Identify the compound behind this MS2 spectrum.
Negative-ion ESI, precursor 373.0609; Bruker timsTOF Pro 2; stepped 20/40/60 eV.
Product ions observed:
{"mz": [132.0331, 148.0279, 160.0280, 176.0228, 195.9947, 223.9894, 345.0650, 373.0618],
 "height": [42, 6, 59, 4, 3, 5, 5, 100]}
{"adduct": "[M-H]-", "precursor_ion": "C16H13N4O5S-", "formula": "C16H14N4O5S", "groups": "amide, aniline nitrogen, sulfonamide, benzene ring", "smiles": "CNC(=O)c1ccc(NS(=O)(=O)c2ccc3[nH]c(=O)c(=O)[nH]c3c2)cc1"}
